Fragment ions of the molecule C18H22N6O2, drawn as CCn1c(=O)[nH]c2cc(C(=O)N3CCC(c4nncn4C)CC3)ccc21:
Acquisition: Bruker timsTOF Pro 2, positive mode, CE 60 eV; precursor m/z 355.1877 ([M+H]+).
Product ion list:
over 30%	105.046 133.041 161.036 161.072 189.067
5 to 30%	118.057 133.077 146.048
up to 5%	78.035 91.055 92.050 106.030 106.066 132.033
Ion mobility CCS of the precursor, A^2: 190.6
